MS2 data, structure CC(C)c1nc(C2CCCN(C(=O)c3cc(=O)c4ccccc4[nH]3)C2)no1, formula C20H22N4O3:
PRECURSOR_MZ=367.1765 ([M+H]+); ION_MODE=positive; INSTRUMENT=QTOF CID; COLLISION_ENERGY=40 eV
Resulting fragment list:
  mz=126.1028, ab=4.8, assignment=C6H12N3+
  mz=144.0450, ab=100.0, assignment=C9H6NO+
  mz=162.0554, ab=5.4
  mz=172.0399, ab=3.6, assignment=C10H6NO2+
  mz=178.1342, ab=4.1, assignment=C10H16N3+
  mz=196.1449, ab=12.6, assignment=C10H18N3O+
  mz=297.1348, ab=10.5, assignment=C16H17N4O2+
  mz=367.1766, ab=5.4, assignment=C20H23N4O3+
